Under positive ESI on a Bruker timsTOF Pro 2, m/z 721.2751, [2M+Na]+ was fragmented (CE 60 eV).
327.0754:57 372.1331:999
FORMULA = C20H19N3O3
SMILES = O(C)c1nc(C(=O)Nc2ccccc2C(=O)N(C)C)cc2ccccc12
